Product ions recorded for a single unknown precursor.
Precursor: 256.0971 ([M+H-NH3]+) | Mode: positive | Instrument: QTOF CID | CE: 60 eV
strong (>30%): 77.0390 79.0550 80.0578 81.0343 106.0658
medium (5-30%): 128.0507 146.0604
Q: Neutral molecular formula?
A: C15H16N2O3
Q: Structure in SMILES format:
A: NC(=O)C(NC(=O)CCc1ccco1)c1ccccc1
